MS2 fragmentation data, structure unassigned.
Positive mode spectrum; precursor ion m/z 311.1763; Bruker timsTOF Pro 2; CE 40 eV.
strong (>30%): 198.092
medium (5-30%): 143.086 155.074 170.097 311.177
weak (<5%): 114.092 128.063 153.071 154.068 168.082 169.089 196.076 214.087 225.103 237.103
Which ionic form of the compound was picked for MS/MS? [M+H]+
State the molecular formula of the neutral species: C19H22N2O2
Give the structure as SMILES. Cc1ccc(-c2cncc(C(=O)N3CCC(C)(O)CC3)c2)cc1
